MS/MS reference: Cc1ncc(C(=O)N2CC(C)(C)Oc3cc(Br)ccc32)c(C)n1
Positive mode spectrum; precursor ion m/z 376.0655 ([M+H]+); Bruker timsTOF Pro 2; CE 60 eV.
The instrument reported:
               m/z relative abundance                ion
            94.029               1000            C5H4NO+
           107.061                362            C6H7N2+
           135.056                439           C7H7N2O+
           185.047                449
           263.966                418
           278.976                545
CCS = 182.1
